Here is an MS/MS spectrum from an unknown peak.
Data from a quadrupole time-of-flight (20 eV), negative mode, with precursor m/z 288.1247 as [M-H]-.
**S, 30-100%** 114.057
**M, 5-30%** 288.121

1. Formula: C16H19NO4
2. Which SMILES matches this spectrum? O=C(O)C1CCCN1C(=O)CC1OCCc2ccccc21
